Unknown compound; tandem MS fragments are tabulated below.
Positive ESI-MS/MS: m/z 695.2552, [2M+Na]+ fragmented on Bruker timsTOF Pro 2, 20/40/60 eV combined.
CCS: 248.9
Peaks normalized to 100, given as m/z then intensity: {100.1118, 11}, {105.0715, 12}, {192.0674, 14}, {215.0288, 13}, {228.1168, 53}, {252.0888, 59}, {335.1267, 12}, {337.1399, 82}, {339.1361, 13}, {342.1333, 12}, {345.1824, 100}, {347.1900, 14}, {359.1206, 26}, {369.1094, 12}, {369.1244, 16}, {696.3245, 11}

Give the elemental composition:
C14H22F2N2O3S
Can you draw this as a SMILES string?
O=C(NC1CC1)C1CCCN1S(=O)(=O)CC1CCCC1(F)F
